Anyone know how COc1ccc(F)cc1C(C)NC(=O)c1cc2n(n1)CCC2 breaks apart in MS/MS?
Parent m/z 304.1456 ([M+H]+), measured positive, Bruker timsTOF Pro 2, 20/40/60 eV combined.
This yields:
mz[153.0716]=100, mz[135.0556]=74, mz[138.0480]=37, mz[152.0823]=27, mz[103.0546]=26
mz[77.0388]=12, mz[109.0451]=8, mz[123.0609]=4
CCS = 172.2
